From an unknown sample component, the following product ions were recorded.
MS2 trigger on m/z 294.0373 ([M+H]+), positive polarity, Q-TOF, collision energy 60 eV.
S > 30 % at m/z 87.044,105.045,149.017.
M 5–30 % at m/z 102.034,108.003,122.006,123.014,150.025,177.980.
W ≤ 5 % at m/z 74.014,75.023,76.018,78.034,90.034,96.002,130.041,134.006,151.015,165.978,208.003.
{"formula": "C12H11N3O2S2", "smiles": "O=C(C)OCCSc1nnc2sc3ccccc3n12", "name": "2-{7-thia-2,4,5-triazatricyclo[6.4.0.0,2,6]dodeca-1(12),3,5,8,10-pentaen-3-ylsulfanyl}ethyl acetate"}
